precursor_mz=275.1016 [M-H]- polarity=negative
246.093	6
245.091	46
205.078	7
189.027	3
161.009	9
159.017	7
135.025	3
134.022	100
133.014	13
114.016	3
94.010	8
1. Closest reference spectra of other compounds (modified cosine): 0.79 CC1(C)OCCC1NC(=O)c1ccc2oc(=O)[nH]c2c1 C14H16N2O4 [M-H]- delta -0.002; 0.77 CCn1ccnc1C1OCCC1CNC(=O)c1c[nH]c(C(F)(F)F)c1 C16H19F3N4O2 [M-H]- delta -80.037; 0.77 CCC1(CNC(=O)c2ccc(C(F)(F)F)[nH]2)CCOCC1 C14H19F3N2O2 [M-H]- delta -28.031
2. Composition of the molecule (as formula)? C12H15F3N2O2
3. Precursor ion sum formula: C12H14F3N2O2-
4. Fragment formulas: 245.091 C11H12F3N2O-, 134.022 C5H3F3N-, 133.014 C5H2F3N-
5. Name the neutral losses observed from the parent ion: CH2O (formaldehyde) to 245.091
6. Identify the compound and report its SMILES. CCC1(CNC(=O)c2ccc(C(F)(F)F)[nH]2)COC1
7. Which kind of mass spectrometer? Bruker timsTOF Pro 2
8. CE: 40 eV
9. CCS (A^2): 160.4
